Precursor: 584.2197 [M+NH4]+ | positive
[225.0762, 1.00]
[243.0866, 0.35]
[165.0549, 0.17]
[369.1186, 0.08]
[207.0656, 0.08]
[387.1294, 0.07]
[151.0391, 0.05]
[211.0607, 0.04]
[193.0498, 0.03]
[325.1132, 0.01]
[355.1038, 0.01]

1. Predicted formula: C23H34O16
2. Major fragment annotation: 243.0866 C11H15O6+; 225.0762 C11H13O5+; 165.0549 C9H9O3+
3. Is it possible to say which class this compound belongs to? Prenol lipids / Terpene glycosides
4. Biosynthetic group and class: Terpenoids; Monoterpenoids; Secoiridoid monoterpenoids
5. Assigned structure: CC=C1C(OC2OC(CO)C(O)C(O)C2O)OC=C(C(=O)OC)C1CC(=O)OC1OC(CO)C(O)C(O)C1O
6. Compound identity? Methyl glucooleoside
7. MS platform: Orbitrap ID-X
8. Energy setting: NCE 15
